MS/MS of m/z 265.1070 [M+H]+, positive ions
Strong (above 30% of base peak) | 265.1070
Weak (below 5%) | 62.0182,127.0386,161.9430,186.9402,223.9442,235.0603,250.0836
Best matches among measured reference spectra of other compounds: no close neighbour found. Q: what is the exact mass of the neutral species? 264.0998. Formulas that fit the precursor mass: C14H16O5 (-0.2 ppm), C15H20S2 (-3.5 ppm), C7H13F5N4O (-4.7 ppm), C9H16F4O4 (+4.7 ppm), C15H17FOS (+5.0 ppm); 12 CHNOPSFCl formulas within 5 ppm. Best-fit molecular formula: C14H16O5. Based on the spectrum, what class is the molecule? Phenylpropanoids and polyketides / Coumarins and derivatives. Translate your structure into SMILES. COc1cc(C)c2c(OC)c(C)c(=O)oc2c1OC. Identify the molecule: 4,7,8-trimethoxy-3,5-dimethylchromen-2-one. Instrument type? Orbitrap ID-X. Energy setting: 20% (normalized).
